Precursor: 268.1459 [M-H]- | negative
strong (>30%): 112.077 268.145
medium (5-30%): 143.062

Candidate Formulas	C16H19N3O (+1.4 ppm), C15H24ClNO (-5.4 ppm), C10H24ClN3O3 (+9.5 ppm), C12H25ClFNO2 (-9.7 ppm); 12 CHNOPSFCl formulas within 10 ppm
Formula	C16H19N3O
Smiles	O=C(NCc1ncc(-c2ccccc2)[nH]1)C1CCCC1
Instrument	Bruker timsTOF Pro 2
Collision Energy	20/40/60 eV combined
Ccs	183.0
